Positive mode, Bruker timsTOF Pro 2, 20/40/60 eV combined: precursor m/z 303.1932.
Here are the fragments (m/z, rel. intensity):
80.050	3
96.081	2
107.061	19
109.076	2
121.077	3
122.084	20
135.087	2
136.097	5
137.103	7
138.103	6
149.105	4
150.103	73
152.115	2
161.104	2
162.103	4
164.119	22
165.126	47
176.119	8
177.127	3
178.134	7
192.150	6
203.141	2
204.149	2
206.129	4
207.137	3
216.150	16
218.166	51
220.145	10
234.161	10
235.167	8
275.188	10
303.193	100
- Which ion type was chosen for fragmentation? [M+H]+
- Deduce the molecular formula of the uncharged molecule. C15H22N6O
- Top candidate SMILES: CCc1cc(N2CCCC(O)(Cn3ccnn3)C2)nc(C)n1
